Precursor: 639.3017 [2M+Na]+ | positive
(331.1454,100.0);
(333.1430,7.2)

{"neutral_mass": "308.1558", "formula": "C16H24N2O2S", "instrument": "Bruker timsTOF Pro 2", "collision_energy": "40 eV", "ccs": "258.7"}
